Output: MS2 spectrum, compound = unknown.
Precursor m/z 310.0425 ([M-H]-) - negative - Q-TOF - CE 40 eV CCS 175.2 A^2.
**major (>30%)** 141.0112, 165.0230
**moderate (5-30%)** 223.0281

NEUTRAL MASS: 311.0495
PRECURSOR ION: C13H13ClN3O2S-
FRAGMENTS: 141.0112 C7H6ClO-
FORMULA: C13H14ClN3O2S
RDBE: 8
GROUPS: amide, benzene ring, aryl chloride
SMILES: CCc1nnc(NC(=O)COc2ccc(Cl)c(C)c2)s1
